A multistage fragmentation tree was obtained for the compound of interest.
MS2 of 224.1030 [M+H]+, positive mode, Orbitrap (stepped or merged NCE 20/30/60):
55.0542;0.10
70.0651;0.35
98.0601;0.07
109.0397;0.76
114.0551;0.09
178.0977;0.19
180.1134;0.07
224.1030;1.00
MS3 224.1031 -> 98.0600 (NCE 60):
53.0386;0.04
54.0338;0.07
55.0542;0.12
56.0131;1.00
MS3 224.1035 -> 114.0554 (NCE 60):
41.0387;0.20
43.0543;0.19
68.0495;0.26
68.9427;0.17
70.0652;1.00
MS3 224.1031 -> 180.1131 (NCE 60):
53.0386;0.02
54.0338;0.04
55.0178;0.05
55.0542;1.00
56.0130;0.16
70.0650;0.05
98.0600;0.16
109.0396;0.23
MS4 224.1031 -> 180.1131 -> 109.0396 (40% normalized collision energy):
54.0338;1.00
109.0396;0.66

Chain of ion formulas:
C10H14N3O3+ -(C5H6N2O2)-> C5H8NO+
C10H14N3O3+ -(C5H6N2O)-> C5H8NO2+
C10H14N3O3+ -(CO2)-> C9H14N3O+ -(C4H9N)-> C5H5N2O+
Write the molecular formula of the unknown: C10H13N3O3. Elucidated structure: Cn1nccc1C(=O)N1CCCC1C(=O)O.
